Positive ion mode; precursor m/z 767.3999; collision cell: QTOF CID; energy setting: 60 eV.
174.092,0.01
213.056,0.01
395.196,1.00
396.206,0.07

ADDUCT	[2M+Na]+
FORMULA	C21H28N2O4
RDBE	9
SMILES	c12ccccc1CC(C(=O)N1CCOCC3(CCOCC3)C1)N(C(C)=O)C2
